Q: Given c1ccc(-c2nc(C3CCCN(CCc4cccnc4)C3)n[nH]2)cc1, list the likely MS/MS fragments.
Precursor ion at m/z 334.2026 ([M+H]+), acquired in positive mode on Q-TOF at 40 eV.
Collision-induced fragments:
{"ms2": [[334.2024,5],[241.1451,100],[213.1139,4],[212.1192,2],[198.1032,25],[172.0871,14],[106.0653,7],[96.0810,2]]}
